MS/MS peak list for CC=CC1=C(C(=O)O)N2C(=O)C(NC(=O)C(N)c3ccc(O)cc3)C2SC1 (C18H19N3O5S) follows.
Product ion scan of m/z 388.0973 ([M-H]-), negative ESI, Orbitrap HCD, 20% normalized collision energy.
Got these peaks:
Dominant: 249.032 [C11H9N2O3S-]; 310.118 [C17H16N3O3-]
Intermediate: 138.055 [C7H8NO2-]; 150.055 [C8H8NO2-]; 203.045 [C10H7N2O3-]; 267.112; 311.102 [C17H15N2O4-]; 354.108 [C18H16N3O5-]
